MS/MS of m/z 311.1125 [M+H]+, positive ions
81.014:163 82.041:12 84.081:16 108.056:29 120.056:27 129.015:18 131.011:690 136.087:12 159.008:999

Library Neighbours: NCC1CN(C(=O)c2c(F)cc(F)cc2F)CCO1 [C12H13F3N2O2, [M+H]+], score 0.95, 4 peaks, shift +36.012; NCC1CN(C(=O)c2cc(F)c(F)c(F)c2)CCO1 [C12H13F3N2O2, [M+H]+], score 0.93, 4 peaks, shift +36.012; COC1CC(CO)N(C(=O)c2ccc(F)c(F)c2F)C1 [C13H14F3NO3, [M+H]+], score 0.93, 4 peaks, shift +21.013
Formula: C14H13F3N4O
Precursor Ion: C14H14F3N4O+
Fragments: 131.011 C6H2F3+
Groups: amide; benzene ring; piperidine; aryl fluoride
Name: 2-(1H-1,2,4-triazol-3-yl)-1-(2,3,4-trifluorobenzoyl)piperidine
Smiles: O=C(c1ccc(F)c(F)c1F)N1CCCCC1c1nc[nH]n1
Instrument: Bruker timsTOF Pro 2
Collision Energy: 60 eV
